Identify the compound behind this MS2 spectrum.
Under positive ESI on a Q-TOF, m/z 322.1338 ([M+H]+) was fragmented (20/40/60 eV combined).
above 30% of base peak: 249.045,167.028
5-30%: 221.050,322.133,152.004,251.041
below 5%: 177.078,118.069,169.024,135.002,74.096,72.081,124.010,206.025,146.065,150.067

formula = C14H19N5O2S
smiles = CCN(CC)C(=O)CSc1nncn1-c1ccc(OC)nc1
